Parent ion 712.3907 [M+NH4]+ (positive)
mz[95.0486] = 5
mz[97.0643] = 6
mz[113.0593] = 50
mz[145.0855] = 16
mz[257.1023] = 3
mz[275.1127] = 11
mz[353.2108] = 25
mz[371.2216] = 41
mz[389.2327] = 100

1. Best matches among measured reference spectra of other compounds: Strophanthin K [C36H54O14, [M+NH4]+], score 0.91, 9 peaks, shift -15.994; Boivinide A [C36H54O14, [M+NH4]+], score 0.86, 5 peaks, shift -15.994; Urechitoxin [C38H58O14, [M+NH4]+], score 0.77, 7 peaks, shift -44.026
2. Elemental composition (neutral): C36H54O13
3. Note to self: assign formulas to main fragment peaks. 389.2327 C23H33O5+; 371.2216 C23H31O4+; 113.0593 C6H9O2+
4. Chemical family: Lipids and lipid-like molecules > Steroids and steroid derivatives > Steroid lactones
5. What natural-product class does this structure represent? Terpenoids > Steroids
6. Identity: Boivinide c
7. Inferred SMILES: COC1CC(OC2CCC3(C=O)C(CCC4C3CCC3(C)C(C5=CC(=O)OC5)CCC43O)C2)OC(C)C1OC1OC(CO)C(O)C(O)C1O
8. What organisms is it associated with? Strophanthus boivinii
9. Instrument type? Orbitrap ID-X
10. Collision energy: 15% (normalized)
